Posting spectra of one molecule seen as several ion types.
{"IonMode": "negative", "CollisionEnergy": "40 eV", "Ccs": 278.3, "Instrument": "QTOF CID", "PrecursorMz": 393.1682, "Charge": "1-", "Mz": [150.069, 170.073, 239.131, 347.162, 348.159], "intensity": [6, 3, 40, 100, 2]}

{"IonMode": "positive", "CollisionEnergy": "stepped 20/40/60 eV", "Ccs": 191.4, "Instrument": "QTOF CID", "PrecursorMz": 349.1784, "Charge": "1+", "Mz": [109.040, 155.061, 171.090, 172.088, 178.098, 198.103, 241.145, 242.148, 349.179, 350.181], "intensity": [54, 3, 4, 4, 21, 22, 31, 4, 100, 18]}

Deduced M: 348.1700 from 393.1682 as [M+HCOO]-; 348.1711 from 349.1784 as [M+H]+.
{"formula": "C19H20N6O", "fragments": "from the [M+H]+ precursor, 241.145 C14H17N4+; 198.103 C12H12N3+; 178.098 C9H12N3O+; 172.088 C10H10N3+; 109.040 C5H5N2O+", "smiles": "Cc1[nH]ncc1C(=O)N1CCN(c2ccnc(-c3ccccc3)n2)CC1"}
